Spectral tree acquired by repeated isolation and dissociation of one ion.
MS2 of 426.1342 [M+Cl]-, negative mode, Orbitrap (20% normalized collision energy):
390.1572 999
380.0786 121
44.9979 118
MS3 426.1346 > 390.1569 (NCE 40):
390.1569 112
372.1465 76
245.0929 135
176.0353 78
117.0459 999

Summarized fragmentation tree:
C21H21ClN5O3- -(ClH)-> C21H20N5O3-
{"formula": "C21H21N5O3", "smiles": "Cc1c(NC(=O)c2ccc(-n3cnnc3)cc2)cccc1C(=O)N1CCOCC1"}
